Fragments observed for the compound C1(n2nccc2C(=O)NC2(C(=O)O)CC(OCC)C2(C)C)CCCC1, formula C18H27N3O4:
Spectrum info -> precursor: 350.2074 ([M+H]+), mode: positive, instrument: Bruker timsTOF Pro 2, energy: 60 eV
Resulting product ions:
95.0249 | 100 "C4H3N2O+"; 96.0819 | 16 "C6H10N+"; 97.0655 | 9 "C6H9O+"; 114.0923 | 6 "C6H12NO+"; 81.0584 | 4 "C5H7N+"; 79.0552 | 2 "C6H7+"; 80.0500 | 2 "C5H6N+"
